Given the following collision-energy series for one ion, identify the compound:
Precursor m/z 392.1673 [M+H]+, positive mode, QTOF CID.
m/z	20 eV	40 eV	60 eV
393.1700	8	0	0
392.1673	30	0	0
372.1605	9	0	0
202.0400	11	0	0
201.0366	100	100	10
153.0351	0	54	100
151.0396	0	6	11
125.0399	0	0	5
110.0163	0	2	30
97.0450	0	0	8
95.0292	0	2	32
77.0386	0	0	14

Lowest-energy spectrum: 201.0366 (C9H7F2O3+) on top. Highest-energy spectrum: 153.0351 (C8H6FO2+) on top.
FRAGMENTS: 201.0366 C9H7F2O3+, 153.0351 C8H6FO2+, 77.0386 C6H5+
FORMULA: C21H23F2NO4
SMILES: COc1ccc(C(=O)NCC2(c3ccccc3)CCOCC2)c(OC(F)F)c1
